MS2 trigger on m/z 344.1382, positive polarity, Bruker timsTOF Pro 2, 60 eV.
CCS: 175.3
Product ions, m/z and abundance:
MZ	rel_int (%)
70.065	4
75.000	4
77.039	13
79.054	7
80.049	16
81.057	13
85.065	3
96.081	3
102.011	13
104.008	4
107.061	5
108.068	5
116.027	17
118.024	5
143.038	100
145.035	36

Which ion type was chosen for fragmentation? [M+H]+
Neutral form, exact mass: 343.1299
What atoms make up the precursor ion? C15H23ClN3O4+
MS2 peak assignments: 143.038 C6H8ClN2+; 108.068 C6H8N2+; 107.061 C6H7N2+; 96.081 C6H10N+; 85.065 C5H9O+; 81.057 C5H7N+; 80.049 C5H6N+; 70.065 C4H8N+
Anyone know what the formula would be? C15H22ClN3O4
Canonical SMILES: Cc1nn(CC(=O)N(CCC(=O)O)CC2CCCO2)c(C)c1Cl
Exam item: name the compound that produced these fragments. 3-[2-(4-chloro-3,5-dimethyl-1H-pyrazol-1-yl)-N-[(oxolan-2-yl)methyl]acetamido]propanoic acid
